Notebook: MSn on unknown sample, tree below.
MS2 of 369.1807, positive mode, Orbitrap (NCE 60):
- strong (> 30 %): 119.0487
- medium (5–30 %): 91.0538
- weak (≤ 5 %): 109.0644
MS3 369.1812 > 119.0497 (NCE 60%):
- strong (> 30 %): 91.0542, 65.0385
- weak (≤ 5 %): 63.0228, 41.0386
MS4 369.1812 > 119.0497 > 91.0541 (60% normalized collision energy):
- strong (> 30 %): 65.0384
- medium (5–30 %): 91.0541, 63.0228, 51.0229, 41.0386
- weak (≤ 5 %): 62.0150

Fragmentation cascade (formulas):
C21H25N2O4+ -(C13H18N2O3)-> C8H7O+ -(CO)-> C7H7+
How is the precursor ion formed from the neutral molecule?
[M+H]+
Top-ranked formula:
C21H24N2O4
Ontology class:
Organic acids and derivatives > Peptidomimetics > Hybrid peptides
Annotation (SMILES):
COC(=O)CCNC(=O)C(Cc1ccccc1)NC(=O)c1ccc(C)cc1
